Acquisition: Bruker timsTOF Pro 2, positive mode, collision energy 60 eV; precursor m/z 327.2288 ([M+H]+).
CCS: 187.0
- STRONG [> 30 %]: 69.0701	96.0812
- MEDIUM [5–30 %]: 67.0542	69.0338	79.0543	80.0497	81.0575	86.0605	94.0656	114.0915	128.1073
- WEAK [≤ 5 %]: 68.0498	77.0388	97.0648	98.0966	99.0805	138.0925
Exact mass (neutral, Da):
326.2206
Give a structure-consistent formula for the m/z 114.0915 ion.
C6H12NO+
Formula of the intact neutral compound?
C17H30N2O4
Which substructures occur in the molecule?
amide, alcohol, methoxy, piperidine
Give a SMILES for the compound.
COCC1(O)CCN(C(=O)CC(C)NC(=O)C2CCCC2)CC1
Give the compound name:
N-{4-[4-hydroxy-4-(methoxymethyl)piperidin-1-yl]-4-oxobutan-2-yl}cyclopentanecarboxamide
